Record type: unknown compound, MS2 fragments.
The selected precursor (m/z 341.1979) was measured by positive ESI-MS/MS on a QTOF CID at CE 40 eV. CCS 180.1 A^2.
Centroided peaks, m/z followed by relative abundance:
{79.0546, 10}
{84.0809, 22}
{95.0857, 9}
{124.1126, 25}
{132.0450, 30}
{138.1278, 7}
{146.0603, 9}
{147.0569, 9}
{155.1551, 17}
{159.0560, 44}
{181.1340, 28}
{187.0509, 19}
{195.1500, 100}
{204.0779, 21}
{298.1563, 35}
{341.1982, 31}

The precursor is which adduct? [M+H]+. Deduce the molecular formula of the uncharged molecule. C19H24N4O2. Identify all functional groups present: amide; tertiary amine; benzene ring; pyrrolidine. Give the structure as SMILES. n1(CC(=O)N2CCCC2C2CCCN2C)ncc(=O)c2ccccc21.
